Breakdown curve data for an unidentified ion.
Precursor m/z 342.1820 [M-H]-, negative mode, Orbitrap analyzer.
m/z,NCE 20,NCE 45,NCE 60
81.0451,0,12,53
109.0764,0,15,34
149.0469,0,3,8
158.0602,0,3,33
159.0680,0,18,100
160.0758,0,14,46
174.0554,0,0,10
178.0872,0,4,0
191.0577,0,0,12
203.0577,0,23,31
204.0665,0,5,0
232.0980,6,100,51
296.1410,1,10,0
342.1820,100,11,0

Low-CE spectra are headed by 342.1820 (C19H24N3O3-); high-CE spectra are headed by 159.0680 (C10H9NO-).
Annotate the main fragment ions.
232.0980 C13H14NO3-, 203.0577 C11H9NO3-, 191.0577 C10H9NO3-, 160.0758 C10H10NO-, 159.0680 C10H9NO-, 158.0602 C10H8NO-, 109.0764 C6H9N2-, 81.0451 C4H5N2-
What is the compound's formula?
C19H25N3O3
Which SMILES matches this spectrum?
CCOC(=O)C1=C(C)NC2=C(C(=O)CCC2)C1c1cnn(CC)c1C
